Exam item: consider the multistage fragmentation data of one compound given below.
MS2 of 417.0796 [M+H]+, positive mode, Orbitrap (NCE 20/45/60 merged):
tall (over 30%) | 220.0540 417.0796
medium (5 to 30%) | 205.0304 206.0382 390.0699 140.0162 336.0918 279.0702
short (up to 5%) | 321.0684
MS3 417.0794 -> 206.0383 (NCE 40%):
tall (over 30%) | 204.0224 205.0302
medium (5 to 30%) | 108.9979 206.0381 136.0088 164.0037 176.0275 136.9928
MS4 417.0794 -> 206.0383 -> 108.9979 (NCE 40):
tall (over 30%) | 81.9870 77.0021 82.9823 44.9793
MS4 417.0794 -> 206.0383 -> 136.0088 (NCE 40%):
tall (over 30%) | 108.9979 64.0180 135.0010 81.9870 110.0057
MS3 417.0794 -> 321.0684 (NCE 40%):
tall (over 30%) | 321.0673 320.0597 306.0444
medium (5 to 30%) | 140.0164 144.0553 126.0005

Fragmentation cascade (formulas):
C17H17N6O3S2+ -(C8H9N3O2S)-> C9H8N3OS+ -(C4H5N2O)-> C5H3NS+
C17H17N6O3S2+ -(C8H9N3O2S)-> C9H8N3OS+ -(C3H4NO)-> C6H4N2S+
C17H17N6O3S2+ -(CH6NO2S)-> C16H11N5OS+
Formula	C17H16N6O3S2
Class	Amines
Smiles	c12ccsc1C(=O)N(C)c1cnc(Nc3ccc(S(N)(=O)=O)cc3)nc1N2C
Name	XMU-MP-1
